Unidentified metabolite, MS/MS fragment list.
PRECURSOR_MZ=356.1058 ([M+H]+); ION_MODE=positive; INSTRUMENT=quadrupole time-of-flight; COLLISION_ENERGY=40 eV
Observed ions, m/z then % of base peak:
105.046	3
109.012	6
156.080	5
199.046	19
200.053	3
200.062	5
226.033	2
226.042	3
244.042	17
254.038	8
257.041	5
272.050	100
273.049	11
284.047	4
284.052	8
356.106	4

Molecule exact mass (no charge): 355.0991. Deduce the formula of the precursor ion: C18H18N3O3S+. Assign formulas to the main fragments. 272.050 C13H10N3O2S+, 254.038 C13H8N3OS+, 226.042 C12H8N3S+. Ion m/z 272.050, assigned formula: C13H10N3O2S+. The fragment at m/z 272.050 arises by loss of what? C5H8O. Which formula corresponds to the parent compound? C18H17N3O3S. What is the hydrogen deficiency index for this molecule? 12. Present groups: carboxylic acid; benzene ring; pyrazole; thiazole. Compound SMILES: O=C(O)c1ccc2nc(C=Cc3ccnn3C3CCOCC3)sc2c1.
